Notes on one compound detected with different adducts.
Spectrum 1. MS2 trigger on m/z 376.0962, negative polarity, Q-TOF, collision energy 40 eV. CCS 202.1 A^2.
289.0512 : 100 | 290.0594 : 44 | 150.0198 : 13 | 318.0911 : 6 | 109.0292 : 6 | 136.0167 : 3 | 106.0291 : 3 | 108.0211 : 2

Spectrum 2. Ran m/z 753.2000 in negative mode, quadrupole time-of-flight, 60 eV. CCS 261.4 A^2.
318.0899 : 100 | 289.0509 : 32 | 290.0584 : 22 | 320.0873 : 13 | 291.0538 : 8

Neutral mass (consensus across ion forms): 377.1035 from 376.0962 as [M-H]-; 377.1036 from 753.2000 as [2M-H]-
Q: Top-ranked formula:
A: C19H20ClNO5
Q: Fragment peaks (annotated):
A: from the [M-H]- precursor, 318.0911 C17H17ClNO3-; 290.0594 C15H13ClNO3-
Q: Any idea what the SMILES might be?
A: CCOc1cc(C(=O)NC(C)c2cccc(Cl)c2)ccc1OCC(=O)O
